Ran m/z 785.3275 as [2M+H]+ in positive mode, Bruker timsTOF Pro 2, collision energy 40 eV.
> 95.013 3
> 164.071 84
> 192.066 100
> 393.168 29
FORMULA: C20H20N6O3
PRECURSOR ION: C40H41N12O6+
SMILES: O=C(Nc1cccc(-c2nnnn2C2CC2)c1)C1CCCN1C(=O)c1ccco1
